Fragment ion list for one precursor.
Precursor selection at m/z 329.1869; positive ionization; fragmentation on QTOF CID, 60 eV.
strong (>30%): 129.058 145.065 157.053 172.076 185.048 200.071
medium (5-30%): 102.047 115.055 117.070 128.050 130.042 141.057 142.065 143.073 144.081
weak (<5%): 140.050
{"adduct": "[M+H]+", "formula": "C19H24N2O3", "groups": "amide, methoxy, benzene ring, morpholine", "smiles": "COc1cccc(-c2c[nH]cc2C(=O)N2CC(C)OC(C)(C)C2)c1"}
